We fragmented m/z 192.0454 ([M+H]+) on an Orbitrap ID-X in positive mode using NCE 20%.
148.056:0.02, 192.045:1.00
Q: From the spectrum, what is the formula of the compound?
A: C10H6FNO2
Q: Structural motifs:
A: carboxylic acid, benzene ring, pyridine, aryl fluoride
Q: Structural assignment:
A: O=C(O)c1c(F)ccc2ccncc12
